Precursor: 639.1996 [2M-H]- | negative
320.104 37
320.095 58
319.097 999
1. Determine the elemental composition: C15H17ClN4O2
2. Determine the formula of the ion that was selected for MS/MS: C30H33Cl2N8O4-
3. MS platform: Bruker timsTOF Pro 2
4. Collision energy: 20 eV
5. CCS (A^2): 239.8
